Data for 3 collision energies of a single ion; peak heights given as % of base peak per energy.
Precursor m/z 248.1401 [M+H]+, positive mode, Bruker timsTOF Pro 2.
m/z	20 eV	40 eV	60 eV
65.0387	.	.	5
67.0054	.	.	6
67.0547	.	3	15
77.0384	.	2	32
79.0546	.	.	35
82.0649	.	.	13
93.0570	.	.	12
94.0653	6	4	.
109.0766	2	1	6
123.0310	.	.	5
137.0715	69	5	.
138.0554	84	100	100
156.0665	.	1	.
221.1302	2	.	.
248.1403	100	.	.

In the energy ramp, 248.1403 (C13H18N3O2+) starts as the base peak and 138.0554 (C7H8NO2+) ends as it.
Q: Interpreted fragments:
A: 138.0554 C7H8NO2+, 137.0715 C7H9N2O+, 93.0570 C6H7N+, 82.0649 C5H8N+, 79.0546 C6H7+, 77.0384 C6H5+, 67.0547 C5H7+
Q: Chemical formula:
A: C13H17N3O2
Q: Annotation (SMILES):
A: CC(C)c1cc(C(=O)N2CCC(C)(C#N)C2)no1
